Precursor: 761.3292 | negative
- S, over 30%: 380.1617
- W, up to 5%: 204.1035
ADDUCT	[2M-H]-
FORMULA	C21H23N3O4
NAME	2-(1-{[(4-carbamoylphenyl)methyl]carbamoyl}piperidin-4-yl)benzoic acid
SMILES	NC(=O)c1ccc(CNC(=O)N2CCC(c3ccccc3C(=O)O)CC2)cc1
INSTRUMENT	Bruker timsTOF Pro 2
COLLISION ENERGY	20 eV
CCS	269.0
